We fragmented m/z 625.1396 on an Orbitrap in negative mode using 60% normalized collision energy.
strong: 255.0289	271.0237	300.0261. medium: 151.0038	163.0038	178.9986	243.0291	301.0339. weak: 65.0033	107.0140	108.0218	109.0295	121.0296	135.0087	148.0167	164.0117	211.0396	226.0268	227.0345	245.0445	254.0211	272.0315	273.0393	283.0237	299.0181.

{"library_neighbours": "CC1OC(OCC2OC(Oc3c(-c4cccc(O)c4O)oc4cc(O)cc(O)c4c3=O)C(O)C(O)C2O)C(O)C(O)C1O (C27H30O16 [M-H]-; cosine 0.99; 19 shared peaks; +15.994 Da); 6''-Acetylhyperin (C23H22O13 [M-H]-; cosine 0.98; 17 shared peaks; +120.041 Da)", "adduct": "[M-H]-", "formula": "C27H30O17", "fragments": "301.0339 C15H9O7-, 300.0261 C15H8O7-, 271.0237 C14H7O6-, 255.0289 C14H7O5-, 151.0038 C7H3O4-", "class": "Flavonoid glycosides", "smiles": "c1(-c2oc3cc(O)cc(O)c3c(=O)c2OC2OC(CO)C(OC3OC(CO)C(O)C(O)C3O)C(O)C2O)ccc(O)c(O)c1", "reported_from": "Prunus persica, Prunus dulcis, Prunus avium"}
